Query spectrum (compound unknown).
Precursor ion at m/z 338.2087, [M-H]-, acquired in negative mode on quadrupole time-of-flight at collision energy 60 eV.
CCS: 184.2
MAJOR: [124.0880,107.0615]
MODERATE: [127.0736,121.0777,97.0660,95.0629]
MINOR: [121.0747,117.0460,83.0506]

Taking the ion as [M-H]-, the neutral mass is 338.2087 + 1.0073 = 339.2160 Da.
24 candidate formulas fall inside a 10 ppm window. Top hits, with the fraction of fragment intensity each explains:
C17H29N3O4 +0.5 ppm, 100%
C18H25N7 -3.4 ppm, 98%
C13H25N9O2 +8.4 ppm, 100%
Coverage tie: C17H29N3O4 and C13H25N9O2. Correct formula C17H29N3O4, mass error +0.5 ppm, RDBE 5.
Major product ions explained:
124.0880 C6H10N3-, loss of C11H18O4
121.0777 C7H9N2-, loss of C10H19NO4
117.0460 C7H5N2-, loss of C10H23NO4
107.0615 C6H7N2-, loss of C11H21NO4
97.0660 C6H9O-, loss of C11H19N3O3
95.0629 C5H7N2-, loss of C12H21NO4
83.0506 C5H7O-, loss of C12H21N3O3
Matched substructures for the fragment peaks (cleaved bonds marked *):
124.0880 *NCc1c(C)nn(*)c1C
95.0629 *c1c(C)nn(*)c1C
83.0506 *C1CCOCC1
The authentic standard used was 2-hydroxy-N-{[1-(2-methoxyethyl)-3,5-dimethyl-1H-pyrazol-4-yl]methyl}-2-(oxan-4-yl)propanamide, C17H29N3O4, SMILES COCCn1nc(C)c(CNC(=O)C(C)(O)C2CCOCC2)c1C.
